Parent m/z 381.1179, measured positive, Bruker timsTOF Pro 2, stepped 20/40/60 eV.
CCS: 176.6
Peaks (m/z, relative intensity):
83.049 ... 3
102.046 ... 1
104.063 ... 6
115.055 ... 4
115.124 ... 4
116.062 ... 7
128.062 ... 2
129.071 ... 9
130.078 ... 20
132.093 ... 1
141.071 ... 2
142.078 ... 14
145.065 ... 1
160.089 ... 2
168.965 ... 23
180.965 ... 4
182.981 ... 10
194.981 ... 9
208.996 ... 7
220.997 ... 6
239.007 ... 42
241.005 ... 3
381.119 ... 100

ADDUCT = [M+H]+
NEUTRAL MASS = 380.1099
FORMULA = C18H25BrN2O2
RDBE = 7
NAME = ({1-[4-(3-bromophenyl)oxane-4-carbonyl]pyrrolidin-3-yl}methyl)(methyl)amine
SMILES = CNCC1CCN(C(=O)C2(c3cccc(Br)c3)CCOCC2)C1
